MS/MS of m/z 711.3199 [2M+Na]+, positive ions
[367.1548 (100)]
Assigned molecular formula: C18H21FN4O2
Which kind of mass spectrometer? Bruker timsTOF Pro 2
Energy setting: stepped 20/40/60 eV
CCS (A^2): 261.8
